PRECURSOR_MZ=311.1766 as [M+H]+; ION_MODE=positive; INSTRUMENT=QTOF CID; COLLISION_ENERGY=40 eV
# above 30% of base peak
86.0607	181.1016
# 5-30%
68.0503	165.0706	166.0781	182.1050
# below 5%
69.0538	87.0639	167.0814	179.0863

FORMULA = C19H22N2O2
FRAGMENTS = 181.1016 C14H13+; 166.0781 C13H10+; 165.0706 C13H9+; 86.0607 C4H8NO+; 68.0503 C4H6N+
RDBE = 10
SMILES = c1cc(C)cc(-c2cccc(CNC(=O)C3CC(O)CN3)c2)c1
